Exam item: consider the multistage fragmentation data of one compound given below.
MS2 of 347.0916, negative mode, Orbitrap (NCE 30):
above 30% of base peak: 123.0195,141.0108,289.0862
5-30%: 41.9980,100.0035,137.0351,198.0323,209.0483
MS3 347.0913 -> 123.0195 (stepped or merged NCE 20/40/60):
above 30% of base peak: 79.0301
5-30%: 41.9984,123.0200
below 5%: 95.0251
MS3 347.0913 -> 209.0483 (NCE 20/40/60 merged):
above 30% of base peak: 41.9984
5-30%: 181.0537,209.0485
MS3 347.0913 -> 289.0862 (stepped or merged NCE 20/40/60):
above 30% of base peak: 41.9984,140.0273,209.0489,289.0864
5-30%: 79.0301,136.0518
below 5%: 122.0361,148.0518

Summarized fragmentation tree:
C16H16ClN4O3- -(C11H13ClN2O)-> C5H3N2O2-
C16H16ClN4O3- -(C6H6N2O2)-> C10H10ClN2O-
C16H16ClN4O3- -(C2H2O2)-> C14H14ClN4O-
Precursor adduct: [M-H]-. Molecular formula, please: C16H17ClN4O3. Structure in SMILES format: Cc1cc(OCC(=O)NCCNC(=O)c2cnccn2)ccc1Cl. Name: N-(2-{[(4-chloro-3-methylphenoxy)acetyl]amino}ethyl)pyrazine-2-carboxamide.
